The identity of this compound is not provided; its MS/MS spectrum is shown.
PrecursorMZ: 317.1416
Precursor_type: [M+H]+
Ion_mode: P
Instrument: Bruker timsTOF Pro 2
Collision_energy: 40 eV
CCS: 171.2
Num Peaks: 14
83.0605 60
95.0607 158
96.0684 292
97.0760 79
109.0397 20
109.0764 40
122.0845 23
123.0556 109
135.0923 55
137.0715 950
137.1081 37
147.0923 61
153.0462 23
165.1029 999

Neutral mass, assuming [M+H]+: 317.1416 - 1.0073 = 316.1343 Da.
Within 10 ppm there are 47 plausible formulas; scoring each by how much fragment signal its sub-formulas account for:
C18H21ClN2O +0.3 ppm, 100%
C16H17FN4O2 +2.4 ppm, 100%
C19H16N4O +6.0 ppm, 100%
The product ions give C16H17FN4O2 and C19H16N4O the same support; formula: C16H17FN4O2 (+2.4 ppm, RDBE 10).
Main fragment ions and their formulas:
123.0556 C6H7N2O+, loss of C10H11FN2O
109.0764 C6H9N2+, loss of C10H9FN2O2
97.0760 C5H9N2+, loss of C11H9FN2O2
96.0684 C5H8N2+, loss of C11H10FN2O2
95.0607 C5H7N2+, loss of C11H11FN2O2
83.0605 C4H7N2+, loss of C12H11FN2O2
Fragment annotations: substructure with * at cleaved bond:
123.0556 *COC(*)c1nccn1C
97.0760 *C(*)c1nccn1C
96.0684 *C(*)c1nccn1C
95.0607 *C(*)c1nccn1C
Hit: 5-fluoro-N-[(2S,3S)-2-(1-methyl-1H-imidazol-2-yl)oxan-3-yl]-1,3-benzoxazol-2-amine, C16H17FN4O2, C1CCOC(c2nccn2C)C1Nc1nc2cc(F)ccc2o1
